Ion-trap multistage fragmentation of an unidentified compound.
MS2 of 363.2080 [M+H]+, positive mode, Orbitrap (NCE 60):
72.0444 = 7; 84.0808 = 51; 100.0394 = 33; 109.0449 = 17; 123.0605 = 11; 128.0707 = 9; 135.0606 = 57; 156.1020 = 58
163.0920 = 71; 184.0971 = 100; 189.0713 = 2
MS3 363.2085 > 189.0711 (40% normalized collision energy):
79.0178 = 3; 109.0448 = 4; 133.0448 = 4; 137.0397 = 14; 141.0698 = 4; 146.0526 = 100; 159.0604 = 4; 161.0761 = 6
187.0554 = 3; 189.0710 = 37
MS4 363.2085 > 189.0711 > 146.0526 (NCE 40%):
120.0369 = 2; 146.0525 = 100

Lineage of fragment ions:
C20H28FN2O3+ -(C8H18N2O2)-> C12H10FO+ -(C2H3O)-> C10H7F+
Formula: C20H27FN2O3
Smiles: CC1Cc2cc(F)ccc2C(C)N1C(=O)CCC(=O)N1CCC(O)CC1
